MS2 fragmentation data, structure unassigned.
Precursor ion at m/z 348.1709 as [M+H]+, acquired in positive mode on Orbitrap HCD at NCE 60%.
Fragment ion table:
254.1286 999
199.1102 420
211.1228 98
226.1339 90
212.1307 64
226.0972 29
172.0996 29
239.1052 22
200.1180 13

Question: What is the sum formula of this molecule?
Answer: C21H21N3O2
Question: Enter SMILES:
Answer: CC(Oc1ccccc1)C(=O)Nc1cccc(-c2cnc3n2CCC3)c1
